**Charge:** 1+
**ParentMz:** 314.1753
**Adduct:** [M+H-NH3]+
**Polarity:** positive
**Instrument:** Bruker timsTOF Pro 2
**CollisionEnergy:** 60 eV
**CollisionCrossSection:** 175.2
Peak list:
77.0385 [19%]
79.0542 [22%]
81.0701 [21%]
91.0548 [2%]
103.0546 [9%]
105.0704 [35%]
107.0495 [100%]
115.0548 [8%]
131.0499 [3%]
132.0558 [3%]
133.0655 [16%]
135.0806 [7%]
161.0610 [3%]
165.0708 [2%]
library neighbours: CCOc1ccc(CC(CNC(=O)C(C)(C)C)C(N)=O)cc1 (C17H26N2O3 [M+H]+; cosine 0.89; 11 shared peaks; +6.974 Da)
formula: C19H26N2O3
diagnostic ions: 107.0495 = hydroxybenzyl; 77.0385 = phenyl
rdbe: 8
smiles: c1(OCC)ccc(CC(CNC(=O)C2CC=CCC2)C(N)=O)cc1
